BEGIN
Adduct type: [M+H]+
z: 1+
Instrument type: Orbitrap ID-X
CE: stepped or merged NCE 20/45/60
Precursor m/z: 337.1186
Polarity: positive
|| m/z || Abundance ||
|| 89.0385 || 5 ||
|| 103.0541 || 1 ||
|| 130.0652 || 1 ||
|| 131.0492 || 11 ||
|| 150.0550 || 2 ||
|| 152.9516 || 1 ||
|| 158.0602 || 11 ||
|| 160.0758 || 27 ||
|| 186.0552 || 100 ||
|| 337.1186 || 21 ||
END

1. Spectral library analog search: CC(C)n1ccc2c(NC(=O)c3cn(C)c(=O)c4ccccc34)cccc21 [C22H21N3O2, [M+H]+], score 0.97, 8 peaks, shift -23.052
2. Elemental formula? C19H16N2O4
3. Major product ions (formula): 186.0552 C11H8NO2+; 160.0758 C10H10NO+; 158.0602 C10H8NO+; 89.0385 C7H5+
4. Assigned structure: Cn1cc(C(=O)Nc2ccc3c(c2)OCCO3)c2ccccc2c1=O
5. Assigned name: CeMMEC1
